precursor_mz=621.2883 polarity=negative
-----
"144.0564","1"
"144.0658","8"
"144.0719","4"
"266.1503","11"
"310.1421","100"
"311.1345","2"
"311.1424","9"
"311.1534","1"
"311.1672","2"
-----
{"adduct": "[2M-H]-", "neutral_mass": "311.1481", "formula": "C14H21N3O5", "precursor_ion": "C28H41N6O10-", "fragments": "310.1421 C14H20N3O5-; 266.1503 C13H20N3O3-; 144.0658 C6H10NO3-", "smiles": "Cc1nn(C)c(C)c1OCC(=O)N1CCOCC1CC(=O)O", "instrument": "Bruker timsTOF Pro 2", "collision_energy": "stepped 20/40/60 eV", "ccs": "238.6"}
